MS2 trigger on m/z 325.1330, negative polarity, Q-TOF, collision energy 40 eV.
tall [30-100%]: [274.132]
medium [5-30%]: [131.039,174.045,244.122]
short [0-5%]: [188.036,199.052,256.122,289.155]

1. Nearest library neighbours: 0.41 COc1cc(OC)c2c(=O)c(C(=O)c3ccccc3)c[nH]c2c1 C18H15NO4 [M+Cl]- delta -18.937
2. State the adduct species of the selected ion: [M+Cl]-
3. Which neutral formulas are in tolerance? C9H22N8OS (-0.4 ppm), C16H22N2O3 (+1.9 ppm), C9H19FN8O2 (+7.2 ppm), C13H26N2O3S (-9.7 ppm); 14 CHNOPSFCl formulas within 10 ppm
4. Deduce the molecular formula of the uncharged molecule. C16H22N2O3
5. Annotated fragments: 274.132 C15H18N2O3-, 244.122 C14H16N2O2-
6. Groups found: amide; alcohol; methoxy; benzene ring; indole
7. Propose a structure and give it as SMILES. CCCC(C)(CO)NC(=O)c1cc2cc(OC)ccc2[nH]1
